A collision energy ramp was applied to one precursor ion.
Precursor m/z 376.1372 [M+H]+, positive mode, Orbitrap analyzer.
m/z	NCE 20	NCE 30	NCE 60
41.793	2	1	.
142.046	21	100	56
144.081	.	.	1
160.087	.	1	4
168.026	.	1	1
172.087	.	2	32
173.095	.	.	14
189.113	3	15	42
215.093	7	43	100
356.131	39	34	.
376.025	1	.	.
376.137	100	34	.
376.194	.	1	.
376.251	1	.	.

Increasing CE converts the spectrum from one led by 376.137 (C18H17F3N5O+) to one led by 215.093 (C11H11N4O+).
Based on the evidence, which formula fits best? C18H16F3N5O
Structural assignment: Cn1nc(-c2cccnc2)cc1CNC(=O)Nc1ccc(C(F)(F)F)cc1
